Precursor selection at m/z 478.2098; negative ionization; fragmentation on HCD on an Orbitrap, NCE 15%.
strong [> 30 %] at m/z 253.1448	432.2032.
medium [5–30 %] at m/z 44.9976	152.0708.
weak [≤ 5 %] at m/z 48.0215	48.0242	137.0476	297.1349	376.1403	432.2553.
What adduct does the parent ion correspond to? [M+HCOO]-
If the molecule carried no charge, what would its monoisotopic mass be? 433.2114
Neutral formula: C24H27N5O3
Annotated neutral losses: CH2O2 (formic acid from the adduct) to 432.2032
Can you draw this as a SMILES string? COc1ccc(NC(=O)Nc2cccc(-c3ccc(N4CCCCC4)nn3)c2)c(OC)c1
Identified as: 3-(2,4-DIMETHOXYPHENYL)-1-{3-[6-(PIPERIDIN-1-YL)PYRIDAZIN-3-YL]PHENYL}UREA
